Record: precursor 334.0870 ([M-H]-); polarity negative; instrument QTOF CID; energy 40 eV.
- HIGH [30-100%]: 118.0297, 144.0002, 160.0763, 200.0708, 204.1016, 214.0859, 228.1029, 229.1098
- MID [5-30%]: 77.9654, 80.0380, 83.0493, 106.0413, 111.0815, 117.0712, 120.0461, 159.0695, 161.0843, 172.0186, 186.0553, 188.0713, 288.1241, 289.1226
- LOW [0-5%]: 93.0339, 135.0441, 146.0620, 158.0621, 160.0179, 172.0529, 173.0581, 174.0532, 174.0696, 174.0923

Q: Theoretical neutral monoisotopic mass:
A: 335.0940
Q: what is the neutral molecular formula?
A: C15H17N3O4S
Q: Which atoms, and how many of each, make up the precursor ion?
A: C15H16N3O4S-
Q: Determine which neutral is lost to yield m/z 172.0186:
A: C10H10O2
Q: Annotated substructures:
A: carboxylic acid; sulfonamide; benzene ring; pyrrolidine; pyrazole
Q: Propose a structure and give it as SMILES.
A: Cc1[nH]ncc1S(=O)(=O)N1CC(C(=O)O)C(c2ccccc2)C1
